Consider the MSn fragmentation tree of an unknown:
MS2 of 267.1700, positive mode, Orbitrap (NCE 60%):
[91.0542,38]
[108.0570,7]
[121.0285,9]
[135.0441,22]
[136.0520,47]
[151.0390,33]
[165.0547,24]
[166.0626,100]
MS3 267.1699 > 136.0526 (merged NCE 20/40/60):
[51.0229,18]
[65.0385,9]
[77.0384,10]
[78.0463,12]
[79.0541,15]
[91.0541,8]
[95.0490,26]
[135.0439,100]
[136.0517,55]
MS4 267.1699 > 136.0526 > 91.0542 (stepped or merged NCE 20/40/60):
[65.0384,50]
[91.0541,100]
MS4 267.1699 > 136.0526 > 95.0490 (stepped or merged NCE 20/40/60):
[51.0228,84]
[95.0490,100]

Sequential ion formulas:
C14H23N2O3+ -(C6H15N2O)-> C8H8O2+ -(CHO2)-> C7H7+
C14H23N2O3+ -(C6H15N2O)-> C8H8O2+ -(C2HO)-> C6H7O+
How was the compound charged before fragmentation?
[M+H]+
Which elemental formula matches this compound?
C14H22N2O3
Tentative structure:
COc1ccc(CN2CCNCC2)c(OC)c1OC
What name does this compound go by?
Trimetazidine
